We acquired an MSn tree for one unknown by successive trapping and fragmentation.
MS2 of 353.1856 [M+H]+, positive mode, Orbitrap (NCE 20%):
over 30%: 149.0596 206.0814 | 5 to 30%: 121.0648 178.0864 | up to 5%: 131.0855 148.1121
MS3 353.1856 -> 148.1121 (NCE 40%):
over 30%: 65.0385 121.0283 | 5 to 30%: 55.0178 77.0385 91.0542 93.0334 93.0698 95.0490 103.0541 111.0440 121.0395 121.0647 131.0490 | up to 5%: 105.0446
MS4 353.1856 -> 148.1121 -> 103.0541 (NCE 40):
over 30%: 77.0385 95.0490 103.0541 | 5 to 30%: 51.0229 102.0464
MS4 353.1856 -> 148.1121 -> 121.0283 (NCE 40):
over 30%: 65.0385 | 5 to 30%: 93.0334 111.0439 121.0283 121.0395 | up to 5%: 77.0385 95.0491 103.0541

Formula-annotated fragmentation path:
C21H25N2O3+ -(C11H11NO3)-> C10H14N+ -(C2H7N)-> C8H7+
{"formula": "C21H24N2O3", "smiles": "CCOc1ccccc1C(=O)NCC(=O)NC1CC(c2ccccc2)C1"}
